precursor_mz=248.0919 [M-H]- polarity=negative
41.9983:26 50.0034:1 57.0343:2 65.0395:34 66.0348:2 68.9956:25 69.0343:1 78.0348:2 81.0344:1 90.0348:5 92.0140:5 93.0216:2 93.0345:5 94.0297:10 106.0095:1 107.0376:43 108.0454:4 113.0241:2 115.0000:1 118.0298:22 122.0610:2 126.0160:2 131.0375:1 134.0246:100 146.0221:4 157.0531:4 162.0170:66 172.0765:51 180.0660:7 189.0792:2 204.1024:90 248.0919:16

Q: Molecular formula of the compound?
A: C13H15NO4
Q: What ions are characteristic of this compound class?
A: 41.9983 = cyanate
Q: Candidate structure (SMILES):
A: COc1ccccc1N1CC(C(=O)O)CCC1=O
Q: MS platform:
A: Orbitrap ID-X, MSn scans merged into one pseudo-MS2
Q: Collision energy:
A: NCE 20/30/40/60 merged
